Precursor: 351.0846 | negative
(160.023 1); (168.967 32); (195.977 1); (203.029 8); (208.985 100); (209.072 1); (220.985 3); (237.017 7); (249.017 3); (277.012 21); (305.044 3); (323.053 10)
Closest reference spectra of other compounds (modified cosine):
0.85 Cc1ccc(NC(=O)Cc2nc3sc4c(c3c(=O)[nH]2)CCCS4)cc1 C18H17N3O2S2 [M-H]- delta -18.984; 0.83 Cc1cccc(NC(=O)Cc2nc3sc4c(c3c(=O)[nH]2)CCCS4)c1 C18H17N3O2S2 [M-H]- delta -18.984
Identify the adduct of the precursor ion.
[M-H]-
Determine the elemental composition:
C16H20N2O3S2
Major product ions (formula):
323.053 C14H15N2O3S2-; 277.012 C12H9N2O2S2-; 237.017 C10H9N2OS2-; 208.985 C8H5N2OS2-; 203.029 C10H7N2OS-
Elucidated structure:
CCOC(=O)C(C)CCc1nc2sc3c(c2c(=O)[nH]1)CCCS3
Which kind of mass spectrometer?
Bruker timsTOF Pro 2
Which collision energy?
40 eV
Collision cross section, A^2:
186.2
